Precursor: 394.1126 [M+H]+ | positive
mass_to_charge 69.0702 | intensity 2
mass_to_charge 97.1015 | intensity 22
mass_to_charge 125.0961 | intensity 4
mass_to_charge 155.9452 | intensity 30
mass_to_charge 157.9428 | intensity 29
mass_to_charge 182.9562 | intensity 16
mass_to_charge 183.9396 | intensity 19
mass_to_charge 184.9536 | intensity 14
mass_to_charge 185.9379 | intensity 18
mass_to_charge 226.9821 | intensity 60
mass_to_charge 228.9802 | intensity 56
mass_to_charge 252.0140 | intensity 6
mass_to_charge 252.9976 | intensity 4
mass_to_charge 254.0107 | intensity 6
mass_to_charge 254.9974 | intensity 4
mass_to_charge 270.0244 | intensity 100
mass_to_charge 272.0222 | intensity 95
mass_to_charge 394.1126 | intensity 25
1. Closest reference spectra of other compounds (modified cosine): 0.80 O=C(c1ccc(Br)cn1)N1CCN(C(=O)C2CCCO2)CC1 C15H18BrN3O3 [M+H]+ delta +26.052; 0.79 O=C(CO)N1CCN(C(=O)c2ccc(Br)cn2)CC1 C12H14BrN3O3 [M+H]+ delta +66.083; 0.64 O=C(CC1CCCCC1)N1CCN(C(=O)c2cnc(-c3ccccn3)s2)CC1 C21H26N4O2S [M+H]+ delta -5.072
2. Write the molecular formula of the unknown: C18H24BrN3O2
3. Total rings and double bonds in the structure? 8
4. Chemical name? 1-[4-(5-bromopyridine-2-carbonyl)piperazin-1-yl]-2-cyclohexylethan-1-one
5. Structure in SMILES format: O=C(CC1CCCCC1)N1CCN(C(=O)c2ccc(Br)cn2)CC1
6. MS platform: Bruker timsTOF Pro 2
7. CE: stepped 20/40/60 eV
8. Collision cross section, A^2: 186.2
